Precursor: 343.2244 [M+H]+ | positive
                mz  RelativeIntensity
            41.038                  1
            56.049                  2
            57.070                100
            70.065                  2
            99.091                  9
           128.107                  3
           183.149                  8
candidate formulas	C18H26N6O (+0.9 ppm), C14H31FN2O6 (+1.5 ppm), C18H34N2S2 (+2.3 ppm), C17H31ClN4O (-4.4 ppm), C13H26F4N6 (+4.7 ppm); 13 CHNOPSFCl formulas within 5 ppm
formula	C18H26N6O
fragments	183.149 C10H19N2O+; 128.107 C7H14NO+; 99.091 C5H11N2+; 57.070 C4H9+
groups	amide; tertiary amine; benzene ring; piperazine
smiles	Cc1ccc(-n2nnnc2CN2CCN(C(=O)C(C)(C)C)CC2)cc1
instrument	Orbitrap ID-X
collision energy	NCE 60
